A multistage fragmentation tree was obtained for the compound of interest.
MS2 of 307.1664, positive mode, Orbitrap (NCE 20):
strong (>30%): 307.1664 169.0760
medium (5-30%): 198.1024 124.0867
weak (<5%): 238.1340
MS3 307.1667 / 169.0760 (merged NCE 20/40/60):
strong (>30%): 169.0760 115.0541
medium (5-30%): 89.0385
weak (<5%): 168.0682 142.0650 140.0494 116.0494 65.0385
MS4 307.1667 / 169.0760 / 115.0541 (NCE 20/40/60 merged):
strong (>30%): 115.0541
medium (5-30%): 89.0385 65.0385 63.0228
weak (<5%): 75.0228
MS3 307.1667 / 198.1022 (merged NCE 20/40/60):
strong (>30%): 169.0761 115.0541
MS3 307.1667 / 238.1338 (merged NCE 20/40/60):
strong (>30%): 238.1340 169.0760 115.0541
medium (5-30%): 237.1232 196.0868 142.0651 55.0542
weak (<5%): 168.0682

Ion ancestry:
C17H19N6+, minus C6H10N4 gives C11H9N2+, minus C2H2N2 gives C9H7+
C17H19N6+, minus C5H7N3 gives C12H12N3+
C17H19N6+, minus C2H3N3 gives C15H16N3+
Adduct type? [M+H]+
What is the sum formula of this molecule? C17H18N6
Tentative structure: c1ncc(-c2ccc(CN3CC(Cn4cncn4)C3)cc2)cn1
